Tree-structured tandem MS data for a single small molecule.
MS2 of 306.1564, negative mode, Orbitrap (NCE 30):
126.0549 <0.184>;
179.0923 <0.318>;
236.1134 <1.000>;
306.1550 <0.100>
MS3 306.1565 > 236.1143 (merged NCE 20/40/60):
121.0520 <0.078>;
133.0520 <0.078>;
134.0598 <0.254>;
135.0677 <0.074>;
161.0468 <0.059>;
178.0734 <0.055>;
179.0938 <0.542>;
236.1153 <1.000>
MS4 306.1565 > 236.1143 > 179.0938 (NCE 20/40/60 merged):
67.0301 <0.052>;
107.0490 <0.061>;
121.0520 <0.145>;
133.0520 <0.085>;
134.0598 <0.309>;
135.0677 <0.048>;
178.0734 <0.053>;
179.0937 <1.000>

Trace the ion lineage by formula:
C14H20N5O3- -(C4H6O)-> C10H14N5O2- -(C2H3NO)-> C8H11N4O-
Which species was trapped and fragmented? [M-H]-. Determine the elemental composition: C14H21N5O3. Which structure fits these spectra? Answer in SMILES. CCCC(=O)NCC(=O)Nc1cnc(N2CCOCC2)nc1.
